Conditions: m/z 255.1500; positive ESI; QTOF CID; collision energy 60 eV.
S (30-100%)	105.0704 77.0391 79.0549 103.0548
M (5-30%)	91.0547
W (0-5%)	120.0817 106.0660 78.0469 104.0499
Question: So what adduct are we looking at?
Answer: [M+H]+
Question: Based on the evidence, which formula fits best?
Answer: C16H18N2O
Question: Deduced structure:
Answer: Cc1cccc(CNc2ccc(C(N)=O)c(C)c2)c1
